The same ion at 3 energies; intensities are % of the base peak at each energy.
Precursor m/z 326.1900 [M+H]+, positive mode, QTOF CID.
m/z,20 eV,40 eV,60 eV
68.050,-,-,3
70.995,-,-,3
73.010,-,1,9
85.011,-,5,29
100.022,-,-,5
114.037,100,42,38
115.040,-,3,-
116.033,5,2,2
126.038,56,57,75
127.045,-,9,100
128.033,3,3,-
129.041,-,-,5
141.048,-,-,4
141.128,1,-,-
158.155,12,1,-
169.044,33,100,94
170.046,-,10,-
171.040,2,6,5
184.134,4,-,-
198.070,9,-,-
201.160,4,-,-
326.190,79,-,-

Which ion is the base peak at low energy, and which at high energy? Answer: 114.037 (C5H8NS+) and 127.045 (C6H9NS+), respectively.
Write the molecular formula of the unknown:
C16H27N3O2S
Assigned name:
1-[(2-tert-butyloxolan-3-yl)methyl]-3-[(2,4-dimethyl-1,3-thiazol-5-yl)methyl]urea
SMILES:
Cc1nc(C)c(CNC(=O)NCC2CCOC2C(C)(C)C)s1
